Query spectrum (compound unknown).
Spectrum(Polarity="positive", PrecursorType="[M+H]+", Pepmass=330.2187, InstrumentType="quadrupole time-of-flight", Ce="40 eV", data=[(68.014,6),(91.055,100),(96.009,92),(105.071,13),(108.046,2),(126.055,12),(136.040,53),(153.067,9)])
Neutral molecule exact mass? 329.2103
Ion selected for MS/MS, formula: C19H28N3O2+
Which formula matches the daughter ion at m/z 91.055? C7H7+
Elemental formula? C19H27N3O2
Anyone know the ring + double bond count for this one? 8
Predicted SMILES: CCCC(CCc1ccccc1)NC(=O)c1conc1C(C)(C)N
Identify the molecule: 3-(2-aminopropan-2-yl)-N-(1-phenylhexan-3-yl)-1,2-oxazole-4-carboxamide
